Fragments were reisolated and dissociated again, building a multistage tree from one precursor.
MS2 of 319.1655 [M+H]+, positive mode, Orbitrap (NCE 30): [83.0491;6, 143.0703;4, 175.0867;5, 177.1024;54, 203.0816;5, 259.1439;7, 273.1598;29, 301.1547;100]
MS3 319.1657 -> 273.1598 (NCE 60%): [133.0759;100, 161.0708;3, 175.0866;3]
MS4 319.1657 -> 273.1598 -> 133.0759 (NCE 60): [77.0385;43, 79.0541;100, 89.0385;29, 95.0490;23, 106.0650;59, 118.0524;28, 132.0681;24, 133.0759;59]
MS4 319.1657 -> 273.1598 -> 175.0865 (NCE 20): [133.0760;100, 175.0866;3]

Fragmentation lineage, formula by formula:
C17H23N2O4+ -(CH2O2)-> C16H21N2O2+ -(C8H12O2)-> C8H9N2+
C17H23N2O4+ -(CH2O2)-> C16H21N2O2+ -(C6H10O)-> C10H11N2O+
Formula:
C17H22N2O4
Annotation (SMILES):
CC(=O)N1CCc2cc(NC(=O)CC(C)(C)CC(=O)O)ccc21
